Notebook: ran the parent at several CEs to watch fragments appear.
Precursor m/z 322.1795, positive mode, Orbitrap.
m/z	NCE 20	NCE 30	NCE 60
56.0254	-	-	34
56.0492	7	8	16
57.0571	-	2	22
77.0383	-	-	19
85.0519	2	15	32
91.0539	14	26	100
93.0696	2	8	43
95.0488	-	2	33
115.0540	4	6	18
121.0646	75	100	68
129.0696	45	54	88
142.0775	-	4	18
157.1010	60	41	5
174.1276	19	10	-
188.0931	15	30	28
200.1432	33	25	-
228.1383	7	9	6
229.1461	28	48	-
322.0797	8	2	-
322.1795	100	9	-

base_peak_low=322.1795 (C21H24NO2+); base_peak_high=91.0539 (C7H7+)
{"adduct": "[M+H]+", "fragments": "229.1461 C15H19NO+; 200.1432 C14H18N+; 174.1276 C12H16N+; 157.1010 C12H13+; 142.0775 C11H10+; 129.0696 C10H9+; 121.0646 C8H9O+; 115.0540 C9H7+", "formula": "C21H23NO2", "smiles": "CC(Oc1ccccc1)C(=O)N1CC2(CC(c3ccccc3)C2)C1"}
